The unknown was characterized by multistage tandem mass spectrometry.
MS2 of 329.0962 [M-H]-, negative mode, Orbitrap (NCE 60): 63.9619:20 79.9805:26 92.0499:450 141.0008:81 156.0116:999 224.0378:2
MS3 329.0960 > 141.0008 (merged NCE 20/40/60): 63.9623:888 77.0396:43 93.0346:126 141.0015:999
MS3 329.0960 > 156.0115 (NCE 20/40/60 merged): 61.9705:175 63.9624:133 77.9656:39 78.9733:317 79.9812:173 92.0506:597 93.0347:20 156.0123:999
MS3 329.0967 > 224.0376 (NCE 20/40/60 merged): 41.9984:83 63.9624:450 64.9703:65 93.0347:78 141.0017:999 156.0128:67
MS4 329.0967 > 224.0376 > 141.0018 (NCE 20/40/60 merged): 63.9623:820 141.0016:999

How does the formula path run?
C17H17N2O3S- -(C11H12N2O)-> C6H5O2S-
C17H17N2O3S- -(C11H11NO)-> C6H6NO2S-
C17H17N2O3S- -(C7H7N)-> C10H10NO3S- -(C4H5NO)-> C6H5O2S-
Question: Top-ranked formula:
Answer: C17H18N2O3S
Question: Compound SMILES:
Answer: O=C1CC(CNS(=O)(=O)c2ccccc2)CN1c1ccccc1
